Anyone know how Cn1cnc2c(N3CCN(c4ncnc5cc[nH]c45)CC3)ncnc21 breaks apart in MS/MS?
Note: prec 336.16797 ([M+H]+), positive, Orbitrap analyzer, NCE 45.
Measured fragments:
# ProductMz Height
95.06004 3.0
134.07091 2.3
161.08190 100.0
176.09289 79.7
187.09764 12.3
202.10854 59.8
267.11040 2.1
336.16489 4.9
